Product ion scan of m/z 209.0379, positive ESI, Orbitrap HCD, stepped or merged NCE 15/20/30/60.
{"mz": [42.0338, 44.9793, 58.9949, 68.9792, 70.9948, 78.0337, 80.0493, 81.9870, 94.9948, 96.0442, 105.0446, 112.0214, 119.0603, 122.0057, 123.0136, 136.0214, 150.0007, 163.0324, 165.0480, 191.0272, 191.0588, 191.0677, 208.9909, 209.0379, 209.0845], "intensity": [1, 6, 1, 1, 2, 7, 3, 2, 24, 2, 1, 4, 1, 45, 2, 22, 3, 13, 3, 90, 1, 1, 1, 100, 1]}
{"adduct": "[M+H]+", "formula": "C9H8N2O2S", "smiles": "O=C(O)c1cc(-c2csc(C)n2)c[nH]1"}
